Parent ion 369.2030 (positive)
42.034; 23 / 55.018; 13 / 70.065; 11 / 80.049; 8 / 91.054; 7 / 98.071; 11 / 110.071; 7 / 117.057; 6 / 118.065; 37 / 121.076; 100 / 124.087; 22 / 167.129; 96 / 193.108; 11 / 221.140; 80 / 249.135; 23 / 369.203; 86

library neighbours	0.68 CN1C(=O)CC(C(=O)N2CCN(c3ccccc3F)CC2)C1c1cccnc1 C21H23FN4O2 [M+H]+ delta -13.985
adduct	[M+H]+
formula	C19H24N6O2
diagnostic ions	70.065 = pyrrolinium (proline/pyrrolidine immonium)
smiles	CN1C(=O)CC(C(=O)N2CCN(c3nccn3C)CC2)C1c1cccnc1
instrument	Orbitrap ID-X, MSn scans merged into one pseudo-MS2
collision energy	merged NCE 20/40/45/60
